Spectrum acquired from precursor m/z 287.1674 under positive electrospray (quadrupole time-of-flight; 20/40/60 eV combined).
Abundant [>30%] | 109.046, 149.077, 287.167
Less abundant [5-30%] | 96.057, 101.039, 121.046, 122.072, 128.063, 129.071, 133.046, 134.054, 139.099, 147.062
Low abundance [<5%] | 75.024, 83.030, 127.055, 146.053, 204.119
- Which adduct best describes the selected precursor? [M+H]+
- Monoisotopic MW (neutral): 286.1594
- What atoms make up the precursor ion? C16H20FN4+
- What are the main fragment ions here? 149.077 C10H10F+; 139.099 C6H11N4+; 134.054 C9H7F+; 129.071 C10H9+; 122.072 C6H8N3+; 121.046 C8H6F+; 109.046 C7H6F+; 101.039 C8H5+
- Formula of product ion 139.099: C6H11N4+
- For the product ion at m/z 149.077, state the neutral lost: C6H10N4
- Hallmark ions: 109.046 = fluorobenzyl
- Which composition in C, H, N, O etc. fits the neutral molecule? C16H19FN4
- What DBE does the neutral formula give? 9
- Substructures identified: secondary amine; benzene ring; aryl fluoride
- Structural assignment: Fc1ccccc1C1(CNC2CCc3ncnn3C2)CC1
- Name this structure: N-{[1-(2-fluorophenyl)cyclopropyl]methyl}-5H,6H,7H,8H-[1,2,4]triazolo[1,5-a]pyridin-6-amine
